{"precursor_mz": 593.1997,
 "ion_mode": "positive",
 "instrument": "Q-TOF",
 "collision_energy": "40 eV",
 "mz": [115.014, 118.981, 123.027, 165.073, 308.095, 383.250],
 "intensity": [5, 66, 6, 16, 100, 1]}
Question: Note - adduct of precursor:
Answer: [2M+Na]+
Question: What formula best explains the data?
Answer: C14H15N5S
Question: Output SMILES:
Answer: CC(C)c1ccc(CSc2ccc3nnnn3n2)cc1
